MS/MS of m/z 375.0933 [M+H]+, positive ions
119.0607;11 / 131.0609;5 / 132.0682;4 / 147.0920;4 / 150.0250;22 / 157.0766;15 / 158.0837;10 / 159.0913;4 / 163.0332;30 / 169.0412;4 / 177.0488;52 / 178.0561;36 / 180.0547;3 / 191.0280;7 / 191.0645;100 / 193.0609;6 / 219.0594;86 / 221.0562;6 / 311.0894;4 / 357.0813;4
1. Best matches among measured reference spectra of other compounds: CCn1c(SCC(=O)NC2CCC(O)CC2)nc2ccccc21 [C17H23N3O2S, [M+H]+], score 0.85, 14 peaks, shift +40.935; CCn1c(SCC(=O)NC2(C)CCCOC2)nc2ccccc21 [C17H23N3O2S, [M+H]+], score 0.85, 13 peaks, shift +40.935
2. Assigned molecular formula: C17H15FN4O3S
3. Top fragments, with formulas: 178.0561 C9H10N2S+; 150.0250 C7H6N2S+; 119.0607 C7H7N2+
4. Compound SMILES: CCn1c(SCC(=O)Nc2cc([N+](=O)[O-])ccc2F)nc2ccccc21
5. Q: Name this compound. 2-[(1-ethyl-1H-1,3-benzodiazol-2-yl)sulfanyl]-N-(2-fluoro-5-nitrophenyl)acetamide
6. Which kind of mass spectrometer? Bruker timsTOF Pro 2
7. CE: 40 eV
8. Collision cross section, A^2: 189.7
